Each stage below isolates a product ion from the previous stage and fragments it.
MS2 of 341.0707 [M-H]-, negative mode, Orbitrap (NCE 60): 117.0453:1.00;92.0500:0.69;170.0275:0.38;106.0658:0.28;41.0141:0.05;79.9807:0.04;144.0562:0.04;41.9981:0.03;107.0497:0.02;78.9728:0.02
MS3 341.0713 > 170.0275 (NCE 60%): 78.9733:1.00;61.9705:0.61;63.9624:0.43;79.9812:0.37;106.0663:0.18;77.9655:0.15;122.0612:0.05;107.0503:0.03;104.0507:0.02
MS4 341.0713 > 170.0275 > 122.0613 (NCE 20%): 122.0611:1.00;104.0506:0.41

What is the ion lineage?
C16H13N4O3S- -(C9H5N3O)-> C7H8NO2S- -(OS)-> C7H8NO-
Formula: C16H14N4O3S
Smiles: Cc1ccc(S(=O)(=O)NC(=O)c2cnn(-c3ccccc3)n2)cc1
